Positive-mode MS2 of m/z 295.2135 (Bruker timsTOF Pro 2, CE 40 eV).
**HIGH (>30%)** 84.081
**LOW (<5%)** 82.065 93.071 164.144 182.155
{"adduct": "[M+H]+", "formula": "C15H26N4O2", "fragments": "164.144 C11H18N+, 84.081 C5H10N+, 82.065 C5H8N+", "smiles": "CN(C)c1noc(CN2CCCC2C2CCCCC2O)n1", "name": "2-(1-{[3-(dimethylamino)-1,2,4-oxadiazol-5-yl]methyl}pyrrolidin-2-yl)cyclohexan-1-ol"}
